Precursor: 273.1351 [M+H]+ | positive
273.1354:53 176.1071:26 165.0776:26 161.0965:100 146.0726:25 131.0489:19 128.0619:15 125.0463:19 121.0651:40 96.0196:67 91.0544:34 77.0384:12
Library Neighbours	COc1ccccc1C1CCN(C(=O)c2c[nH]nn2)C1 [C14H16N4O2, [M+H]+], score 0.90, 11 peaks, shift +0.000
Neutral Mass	272.1273
Candidate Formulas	C9H19F3N4S (-1.6 ppm), C14H16N4O2 (+1.8 ppm), C11H20ClF3N2 (+4.1 ppm), C10H22ClFN2O3 (-9.1 ppm); 20 CHNOPSFCl formulas within 10 ppm
Formula	C14H16N4O2
Fragments	161.0965 C11H13O+; 121.0651 C8H9O+; 96.0196 C3H2N3O+
Name	4-[3-(4-methoxyphenyl)pyrrolidine-1-carbonyl]-1H-1,2,3-triazole
Smiles	C1CN(C(=O)c2cn[nH]n2)CC1c1ccc(OC)cc1
Instrument	Bruker timsTOF Pro 2
Collision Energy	20/40/60 eV combined
Ccs	166.6
